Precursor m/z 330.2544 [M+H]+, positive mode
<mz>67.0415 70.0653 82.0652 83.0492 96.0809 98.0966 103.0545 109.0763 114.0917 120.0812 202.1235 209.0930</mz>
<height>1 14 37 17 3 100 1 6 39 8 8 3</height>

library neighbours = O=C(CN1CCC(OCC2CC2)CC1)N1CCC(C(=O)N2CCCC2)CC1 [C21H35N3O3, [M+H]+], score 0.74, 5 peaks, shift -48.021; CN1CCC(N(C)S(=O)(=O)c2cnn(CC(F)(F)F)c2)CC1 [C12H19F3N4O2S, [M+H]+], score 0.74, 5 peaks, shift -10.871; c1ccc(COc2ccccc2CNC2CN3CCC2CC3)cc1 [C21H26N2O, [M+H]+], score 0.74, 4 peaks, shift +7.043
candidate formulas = C20H31N3O (+1.2 ppm), C17H32FN3O2 (-2.2 ppm), C10H29F2N9O (+2.5 ppm), C13H28FN9 (+5.9 ppm); 8 CHNOPSFCl formulas within 10 ppm
formula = C20H31N3O
precursor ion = C20H32N3O+
smiles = CC1CC1C(=O)NC(CN(C)C1CCN(C)CC1)c1ccccc1
instrument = Bruker timsTOF Pro 2
collision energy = 40 eV
ccs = 189.1
